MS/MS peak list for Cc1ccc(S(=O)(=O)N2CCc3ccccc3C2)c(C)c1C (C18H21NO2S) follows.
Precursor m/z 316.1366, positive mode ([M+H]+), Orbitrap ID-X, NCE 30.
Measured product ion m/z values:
m/e,I
316.1367,9
183.0473,23
155.0488,31
138.0548,6
137.0958,71
132.0804,90
119.0852,100
113.0415,6
